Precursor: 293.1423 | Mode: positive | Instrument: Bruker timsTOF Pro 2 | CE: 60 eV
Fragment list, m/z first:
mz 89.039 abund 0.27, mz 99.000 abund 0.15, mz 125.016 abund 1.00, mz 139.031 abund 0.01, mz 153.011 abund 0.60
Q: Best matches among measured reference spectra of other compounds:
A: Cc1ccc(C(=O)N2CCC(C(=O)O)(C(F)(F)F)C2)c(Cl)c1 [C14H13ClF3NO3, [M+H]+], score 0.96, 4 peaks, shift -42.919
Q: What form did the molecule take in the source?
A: [M+H]+
Q: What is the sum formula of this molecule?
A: C16H21ClN2O
Q: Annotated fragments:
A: 153.011 C8H6ClO+; 125.016 C7H6Cl+; 89.039 C7H5+
Q: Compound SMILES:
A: C1(CNC(=O)c2ccc(C)cc2Cl)CCN(C2CC2)C1
